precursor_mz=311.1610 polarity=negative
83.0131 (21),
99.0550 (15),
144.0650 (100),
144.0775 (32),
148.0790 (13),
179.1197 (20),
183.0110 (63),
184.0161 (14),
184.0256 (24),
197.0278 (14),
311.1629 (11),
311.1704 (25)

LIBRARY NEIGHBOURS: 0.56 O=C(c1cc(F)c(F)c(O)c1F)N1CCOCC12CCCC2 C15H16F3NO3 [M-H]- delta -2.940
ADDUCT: [M-H]-
CANDIDATE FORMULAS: C15H24N2O5 (-0.8 ppm), C14H27F2O3P (+5.4 ppm), C13H23F3N2O3 (+7.0 ppm); 29 CHNOPSFCl formulas within 10 ppm
FORMULA: C15H24N2O5
PRECURSOR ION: C15H23N2O5-
GROUPS: carboxylic acid, amide, lactam, morpholine
SMILES: O=C(O)CC1COCCN1C(=O)CN1CCCCCCC1=O
INSTRUMENT: Bruker timsTOF Pro 2
COLLISION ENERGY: 40 eV
CCS: 197.7
